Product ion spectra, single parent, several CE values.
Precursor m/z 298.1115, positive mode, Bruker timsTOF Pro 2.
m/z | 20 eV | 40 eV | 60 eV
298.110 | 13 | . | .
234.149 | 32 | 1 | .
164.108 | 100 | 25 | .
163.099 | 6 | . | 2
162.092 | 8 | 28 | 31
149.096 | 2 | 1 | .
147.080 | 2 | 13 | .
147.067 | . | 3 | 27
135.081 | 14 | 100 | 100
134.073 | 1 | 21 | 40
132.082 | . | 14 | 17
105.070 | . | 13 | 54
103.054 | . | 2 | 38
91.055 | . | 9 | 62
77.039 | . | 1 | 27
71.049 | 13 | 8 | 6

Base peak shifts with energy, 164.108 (C10H14NO+) first, then 135.081 (C9H11O+) at the top of the ramp.
{"adduct": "[M+H]+", "fragments": "164.108 C10H14NO+, 162.092 C10H12NO+, 147.080 C10H11O+, 135.081 C9H11O+, 134.073 C9H10O+, 132.082 C9H10N+, 105.070 C8H9+, 103.054 C8H7+", "formula": "C14H19NO4S", "smiles": "COc1ccc2c(c1)CN(S(=O)(=O)C1CCOC1)CC2"}
